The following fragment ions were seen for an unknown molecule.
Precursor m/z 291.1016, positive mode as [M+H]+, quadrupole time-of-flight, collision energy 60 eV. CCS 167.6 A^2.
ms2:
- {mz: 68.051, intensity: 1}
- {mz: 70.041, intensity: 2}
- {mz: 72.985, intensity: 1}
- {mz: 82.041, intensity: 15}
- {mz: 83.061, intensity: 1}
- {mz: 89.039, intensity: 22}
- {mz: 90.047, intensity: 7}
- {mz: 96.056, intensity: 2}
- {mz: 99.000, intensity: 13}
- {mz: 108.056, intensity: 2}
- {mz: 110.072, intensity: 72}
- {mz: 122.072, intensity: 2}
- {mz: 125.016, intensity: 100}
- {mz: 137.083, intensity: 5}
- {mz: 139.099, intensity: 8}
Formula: C14H15ClN4O
Smiles: O=C(Cc1ccc(Cl)cc1)N1CCC(c2nnc[nH]2)C1
Name: 2-(4-chlorophenyl)-1-[3-(4H-1,2,4-triazol-3-yl)pyrrolidin-1-yl]ethan-1-one
